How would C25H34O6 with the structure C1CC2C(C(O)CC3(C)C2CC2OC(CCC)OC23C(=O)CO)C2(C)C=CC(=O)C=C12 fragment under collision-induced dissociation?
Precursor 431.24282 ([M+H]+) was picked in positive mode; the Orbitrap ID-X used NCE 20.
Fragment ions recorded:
Abundant [> 30 %]: m/z 147.08046 171.08089 173.09641 225.12781 227.14392 305.15476 323.16568 413.23395
Less abundant [5–30 %]: m/z 237.12843 263.14362 277.16016 295.17017
